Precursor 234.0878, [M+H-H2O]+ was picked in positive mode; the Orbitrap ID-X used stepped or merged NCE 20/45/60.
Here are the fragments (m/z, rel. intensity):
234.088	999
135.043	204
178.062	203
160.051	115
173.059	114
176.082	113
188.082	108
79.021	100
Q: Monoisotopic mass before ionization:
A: 251.0906
Q: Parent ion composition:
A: C11H12N3O3+
Q: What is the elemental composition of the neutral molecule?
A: C11H13N3O4
Q: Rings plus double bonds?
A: 7
Q: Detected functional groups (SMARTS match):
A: alcohol, methoxy, pyridine
Q: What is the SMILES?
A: COc1ccc2ncc(=O)n(C(CO)CO)c2n1
Q: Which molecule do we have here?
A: beta-lactamase-IN-1
